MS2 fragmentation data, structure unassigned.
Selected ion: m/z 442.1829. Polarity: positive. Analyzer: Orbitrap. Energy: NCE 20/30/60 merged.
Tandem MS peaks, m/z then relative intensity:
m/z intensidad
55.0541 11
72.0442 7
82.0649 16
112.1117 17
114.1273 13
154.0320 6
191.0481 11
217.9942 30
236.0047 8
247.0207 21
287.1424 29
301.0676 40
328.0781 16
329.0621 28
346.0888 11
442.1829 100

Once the [M+H]+ adduct is accounted for, M = 442.1829 - 1.0073 = 441.1756 Da.
Tolerance 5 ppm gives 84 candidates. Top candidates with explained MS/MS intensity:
C20H31N3O4S2 +0.1 ppm, 100%
C18H25F2N7O2S -0.5 ppm, 100%
C15H32ClN7O2S2 +2.0 ppm, 97%
Candidate C20H31N3O4S2 preferred (+0.1 ppm, RDBE 7); candidates such as C18H25F2N7O2S achieve the same coverage only with more heteroatom kinds.
Going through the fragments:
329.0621 C13H17N2O4S2+, loss of C7H15N
301.0676 C12H17N2O3S2+, loss of C8H15NO
287.1424 C13H23N2O3S+, loss of C7H9NOS
247.0207 C8H11N2O3S2+, loss of C12H21NO
217.9942 C7H8NO3S2+, loss of C13H24N2O
112.1117 C7H14N+, loss of C13H18N2O4S2
82.0649 C5H8N+, loss of C15H24N2O4S2
Conclusion: 1-{[4-(DIMETHYLCARBAMOYL)THIOPHEN-2-YL]SULFONYL}-N-(4-METHYLCYCLOHEXYL)PIPERIDINE-4-CARBOXAMIDE, C20H31N3O4S2, CC1CCC(NC(=O)C2CCN(S(=O)(=O)c3cc(C(=O)N(C)C)cs3)CC2)CC1.
